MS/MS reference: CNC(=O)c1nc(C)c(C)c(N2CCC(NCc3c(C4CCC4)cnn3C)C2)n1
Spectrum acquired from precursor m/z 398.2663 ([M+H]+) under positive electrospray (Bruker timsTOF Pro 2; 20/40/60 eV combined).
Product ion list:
(398.2665 100)[C21H32N7O+] (121.0773 74)[C7H9N2+] (149.1084 47)[C9H13N2+] (248.1516 9)[C12H18N5O+] (93.0558 7) (94.0657 6) (105.0455 4)[C6H5N2+] (80.0502 4)[C5H6N+]
